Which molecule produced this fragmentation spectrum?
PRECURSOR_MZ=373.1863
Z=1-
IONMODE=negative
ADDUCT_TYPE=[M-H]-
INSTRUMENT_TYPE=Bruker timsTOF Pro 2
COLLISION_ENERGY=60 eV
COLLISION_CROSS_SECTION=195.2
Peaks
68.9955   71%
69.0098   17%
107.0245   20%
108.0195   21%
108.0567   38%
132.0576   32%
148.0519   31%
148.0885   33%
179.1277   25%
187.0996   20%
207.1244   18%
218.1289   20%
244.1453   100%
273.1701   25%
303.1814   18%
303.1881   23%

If [M-H]- is correct, the neutral compound is 373.1863 + 1.0073 = 374.1936 Da.
How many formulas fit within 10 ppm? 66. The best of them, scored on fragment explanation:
C17H25F3N4O2 +1.6 ppm, 91%
C13H27N8O3P -2.1 ppm, 86%
C15H30F3N2O3P -2.8 ppm, 91%
Tied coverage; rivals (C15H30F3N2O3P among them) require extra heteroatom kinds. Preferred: C17H25F3N4O2, +1.6 ppm, RDBE 6.
Candidate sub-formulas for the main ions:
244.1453 C14H18N3O-, loss of C3H6F3NO
148.0885 C8H10N3-, loss of C9H14F3NO2
148.0519 C7H6N3O-, loss of C10H18F3NO
108.0567 C5H6N3-, loss of C12H18F3NO2
68.9955 CF3-, loss of C16H24N4O2
Fragment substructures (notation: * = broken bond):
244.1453 *CCCC(C*)c1n[nH]cc1NC(=O)C1CCCC1
148.0885 *c1c[nH]nc1C1CCCN(*)C1
68.9955 *C(F)(F)F
Final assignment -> N-{3-[1-(3,3,3-trifluoro-2-hydroxypropyl)piperidin-3-yl]-1H-pyrazol-4-yl}cyclopentanecarboxamide, C17H25F3N4O2, O=C(Nc1c[nH]nc1C1CCCN(CC(O)C(F)(F)F)C1)C1CCCC1
